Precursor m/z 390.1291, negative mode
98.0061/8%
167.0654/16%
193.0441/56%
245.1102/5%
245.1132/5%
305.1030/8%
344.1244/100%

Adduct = [M+HCOO]-
Candidate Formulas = C18H20FN3OS (-0.6 ppm), C17H25ClFNOS (-5.9 ppm), C8H24ClN9S2 (+7.1 ppm); 67 CHNOPSFCl formulas within 10 ppm
Formula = C18H20FN3OS
Smiles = Cc1csc(C(NC(=O)NC2(c3cccc(F)c3)CC2)C2CC2)n1
Instrument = Bruker timsTOF Pro 2
Collision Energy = 20 eV
Ccs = 195.9
